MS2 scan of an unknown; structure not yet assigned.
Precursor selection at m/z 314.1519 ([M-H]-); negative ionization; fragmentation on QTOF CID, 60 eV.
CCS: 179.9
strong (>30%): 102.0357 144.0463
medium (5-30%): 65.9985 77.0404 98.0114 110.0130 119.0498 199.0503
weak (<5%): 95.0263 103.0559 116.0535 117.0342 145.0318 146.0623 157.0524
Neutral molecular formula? C17H21N3O3
Which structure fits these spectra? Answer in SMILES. CCC(C)C(NC(=O)Cc1cc(-c2ccccc2)on1)C(N)=O
